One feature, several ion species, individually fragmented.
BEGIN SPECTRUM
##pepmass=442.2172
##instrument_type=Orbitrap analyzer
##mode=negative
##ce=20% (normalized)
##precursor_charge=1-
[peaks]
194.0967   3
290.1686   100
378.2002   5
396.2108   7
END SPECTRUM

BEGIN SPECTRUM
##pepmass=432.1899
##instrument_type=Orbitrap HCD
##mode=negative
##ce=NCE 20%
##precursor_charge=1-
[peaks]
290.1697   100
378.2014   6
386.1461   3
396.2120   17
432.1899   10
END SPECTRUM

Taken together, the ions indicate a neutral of 397.2190 from 442.2172 as [M+HCOO]-; 397.2205 from 432.1899 as [M+Cl]-.
Determine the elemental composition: C23H31N3OS. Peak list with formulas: from the [M+Cl]- precursor, 396.2120 C23H30N3OS-, 378.2014 C23H28N3S-, 290.1697 C16H24N3S-. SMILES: CN(C)C1CCCCC1NC(=S)NC(c1ccccc1)C(O)c1ccccc1.
